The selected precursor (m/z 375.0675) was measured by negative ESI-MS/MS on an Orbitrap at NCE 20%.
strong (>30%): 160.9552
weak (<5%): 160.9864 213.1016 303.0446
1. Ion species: [M-H]-
2. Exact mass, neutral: 376.0745
3. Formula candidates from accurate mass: C19H18Cl2N2O2 (+0.6 ppm), C16H19Cl2FN2O3 (-2.4 ppm), C12H19F3N2O4S2 (+2.5 ppm), C9H18ClF5N4O2S (-3.0 ppm); 82 CHNOPSFCl formulas within 5 ppm
4. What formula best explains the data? C19H18Cl2N2O2
5. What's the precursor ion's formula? C19H17Cl2N2O2-
6. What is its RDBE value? 11
7. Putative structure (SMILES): CC(Oc1ccc(Cl)cc1Cl)C(=O)NN=C1CCCc2ccccc21
